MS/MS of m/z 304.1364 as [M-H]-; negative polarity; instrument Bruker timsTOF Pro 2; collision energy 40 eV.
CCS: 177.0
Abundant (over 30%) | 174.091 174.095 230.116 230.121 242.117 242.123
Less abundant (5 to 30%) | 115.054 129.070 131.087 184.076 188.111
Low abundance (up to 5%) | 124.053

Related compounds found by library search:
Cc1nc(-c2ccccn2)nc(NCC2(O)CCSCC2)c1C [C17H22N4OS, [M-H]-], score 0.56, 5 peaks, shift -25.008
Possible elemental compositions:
C7H21F2N7O2S (-2.9 ppm), C17H23NO2S (-4.2 ppm), C11H22F3NO5 (-4.4 ppm), C11H21FN5O2P (+6.5 ppm), C12H18F3N5O (-8.7 ppm); 26 CHNOPSFCl formulas within 10 ppm
Top-ranked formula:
C17H23NO2S
Identify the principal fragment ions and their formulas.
242.117 C15H16NO2-, 230.116 C14H16NO2-, 174.091 C11H12NO-
Which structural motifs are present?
amide, alcohol, thioether, benzene ring
Candidate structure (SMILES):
Cc1ccccc1C1CC1C(=O)NCC1(O)CCSCC1
Proposed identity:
N-[(4-hydroxythian-4-yl)methyl]-2-(2-methylphenyl)cyclopropane-1-carboxamide
